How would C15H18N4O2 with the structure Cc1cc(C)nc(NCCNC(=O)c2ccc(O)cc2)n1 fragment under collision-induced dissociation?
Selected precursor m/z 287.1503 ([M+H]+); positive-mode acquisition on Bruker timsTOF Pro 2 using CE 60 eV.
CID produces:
65.039   18; 67.030   3; 80.050   2; 82.066   4; 93.034   72; 107.061   14; 108.081   3; 109.076   3; 121.029   100; 123.092   4; 124.088   8; 150.103   25
